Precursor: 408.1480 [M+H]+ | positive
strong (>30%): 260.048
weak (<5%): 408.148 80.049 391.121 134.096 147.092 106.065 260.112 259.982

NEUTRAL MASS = 407.1401
CANDIDATE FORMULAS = C23H22ClN3O2 (+1.6 ppm), C18H27F2NO3S2 (+1.7 ppm), C12H20F2N9O3P (+3.1 ppm), C18H23Cl2N7 (+3.7 ppm), C11H30N5O5PS2 (-4.6 ppm); 72 CHNOPSFCl formulas within 5 ppm
FORMULA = C23H22ClN3O2
SMILES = O=C(N)c1ccc(Oc2ccc(CN3CCCC3c3cccnc3)cc2)c(Cl)c1
INSTRUMENT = Orbitrap ID-X
COLLISION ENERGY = NCE 30
